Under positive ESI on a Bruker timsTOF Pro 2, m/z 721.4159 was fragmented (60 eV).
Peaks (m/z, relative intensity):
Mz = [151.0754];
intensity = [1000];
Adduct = [2M+H]+
Neutral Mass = 360.2049
Precursor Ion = C40H57N4O8+
Fragments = 151.0754 C9H11O2+
Formula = C20H28N2O4
Rdbe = 8
Groups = ester, methoxy, benzene ring, pyrazole
Smiles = COc1ccc(COC(=O)c2cc(C(C)C)n(C(C)(C)C)n2)cc1OC
